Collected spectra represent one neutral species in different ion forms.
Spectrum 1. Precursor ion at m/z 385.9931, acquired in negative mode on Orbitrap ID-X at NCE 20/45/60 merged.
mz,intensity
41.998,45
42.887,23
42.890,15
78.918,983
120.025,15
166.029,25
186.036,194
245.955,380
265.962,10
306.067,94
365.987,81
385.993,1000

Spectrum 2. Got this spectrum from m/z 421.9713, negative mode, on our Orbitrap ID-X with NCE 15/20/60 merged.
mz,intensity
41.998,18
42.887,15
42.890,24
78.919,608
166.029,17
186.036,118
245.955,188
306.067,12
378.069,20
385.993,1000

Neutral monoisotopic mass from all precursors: 387.0004 from 385.9931 as [M-H]-, 387.0019 from 421.9713 as [M+Cl]-.
- Proposed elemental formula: C17H11BrFN3O2
- Give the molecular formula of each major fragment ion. from the [M+Cl]- precursor, 385.993 C17H10BrFN3O2-, 245.955 C11H5BrNO-, 186.036 C11H5FNO-, 78.919 Br-
- Assign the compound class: Organooxygen compounds / Carbonyl compounds
- Name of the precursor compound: ERK5-IN-2
- Output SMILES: O=C(Nc1cccnc1)c1cc(C(=O)c2c(F)cccc2Br)c[nH]1
